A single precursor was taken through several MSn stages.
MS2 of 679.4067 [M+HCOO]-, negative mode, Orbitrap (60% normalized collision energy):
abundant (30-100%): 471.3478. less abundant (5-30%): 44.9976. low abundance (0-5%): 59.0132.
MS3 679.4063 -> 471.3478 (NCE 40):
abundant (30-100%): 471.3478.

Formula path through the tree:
C37H59O11- -(C7H12O7)-> C30H47O4-
- Write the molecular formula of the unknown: C36H58O9
- Predicted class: Lipids and lipid-like molecules > Prenol lipids
- Inferred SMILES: C12(C)CCC3C(C)(CO)C(O)CCC3(C)C1CC=C1C3CC(C)(C)CCC3(C(=O)OC3OC(CO)C(O)C(O)C3O)CCC12C
